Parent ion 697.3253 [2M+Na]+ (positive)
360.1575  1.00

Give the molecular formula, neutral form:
C21H23NO3
Assign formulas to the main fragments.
360.1575 C21H23NNaO3+
MS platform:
Bruker timsTOF Pro 2
CE:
20 eV
Collision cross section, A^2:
254.4
